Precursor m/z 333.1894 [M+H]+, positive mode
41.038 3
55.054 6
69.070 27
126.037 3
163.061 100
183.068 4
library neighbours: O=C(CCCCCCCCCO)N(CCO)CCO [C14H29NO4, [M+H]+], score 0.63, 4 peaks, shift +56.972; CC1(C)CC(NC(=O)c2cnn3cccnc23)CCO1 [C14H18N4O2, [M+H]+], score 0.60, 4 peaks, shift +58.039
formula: C15H23F3N4O
smiles: CC(C1CCCCC1)N(C)C(=O)Nc1cn(C)nc1C(F)(F)F
instrument: Orbitrap ID-X
collision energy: 60% (normalized)
